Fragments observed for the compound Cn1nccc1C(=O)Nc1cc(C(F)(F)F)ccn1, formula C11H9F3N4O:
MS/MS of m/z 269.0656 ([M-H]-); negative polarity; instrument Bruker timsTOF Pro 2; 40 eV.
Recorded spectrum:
<peaks>
- (68.997,38)
- (81.046,161)
- (89.014,60)
- (112.001,122)
- (139.012,106)
- (159.018,90)
- (162.017,129)
- (167.008,79)
- (167.017,33)
- (187.013,999)
- (188.022,33)
- (269.064,64)
</peaks>
